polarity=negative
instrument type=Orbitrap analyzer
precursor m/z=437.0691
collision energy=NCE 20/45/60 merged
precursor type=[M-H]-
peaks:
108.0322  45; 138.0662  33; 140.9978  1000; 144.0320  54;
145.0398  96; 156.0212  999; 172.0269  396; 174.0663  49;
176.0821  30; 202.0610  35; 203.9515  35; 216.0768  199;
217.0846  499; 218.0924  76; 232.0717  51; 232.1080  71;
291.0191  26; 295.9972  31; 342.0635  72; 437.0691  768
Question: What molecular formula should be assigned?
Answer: C18H19ClN4O5S
Question: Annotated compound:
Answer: 5-{4-[(5-CHLORO-2-METHOXYPHENYL)SULFAMOYL]-5-METHYLFURAN-2-YL}-N,N-DIMETHYL-1H-PYRAZOLE-4-CARBOXAMIDE
Question: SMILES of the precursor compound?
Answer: COc1ccc(Cl)cc1NS(=O)(=O)c1cc(-c2[nH]ncc2C(=O)N(C)C)oc1C
